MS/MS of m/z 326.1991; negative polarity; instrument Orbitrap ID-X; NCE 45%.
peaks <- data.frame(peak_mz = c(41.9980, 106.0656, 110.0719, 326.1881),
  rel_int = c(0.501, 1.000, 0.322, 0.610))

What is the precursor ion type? [M-H]-
Neutral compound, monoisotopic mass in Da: 327.2059
Which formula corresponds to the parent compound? C18H25N5O
Diagnostic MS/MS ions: 41.9980 = cyanate
Suggested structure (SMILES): O=C(NC1CCCN(c2cc(C)nn2C)C1)c1cncc(CC)c1
